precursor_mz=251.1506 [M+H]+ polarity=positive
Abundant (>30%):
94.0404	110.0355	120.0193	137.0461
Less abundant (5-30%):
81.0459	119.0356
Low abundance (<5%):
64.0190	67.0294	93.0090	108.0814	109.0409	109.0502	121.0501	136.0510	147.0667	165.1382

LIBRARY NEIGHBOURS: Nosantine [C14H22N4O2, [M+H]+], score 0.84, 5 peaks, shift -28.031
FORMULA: C12H18N4O2
FRAGMENTS: 137.0461 C5H5N4O+, 120.0193 C5H2N3O+, 119.0356 C5H3N4+, 109.0502 C4H5N4+
GROUPS: alcohol; pyrazole; pyrimidine
NAME: 1-ethyl-5-(3-hydroxy-3-methylbutyl)-1H,4H,5H-pyrazolo[3,4-d]pyrimidin-4-one
SMILES: CC(C)(O)CCn1cnc2c(cnn2CC)c1=O
INSTRUMENT: Bruker timsTOF Pro 2
COLLISION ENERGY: 60 eV
CCS: 159.6
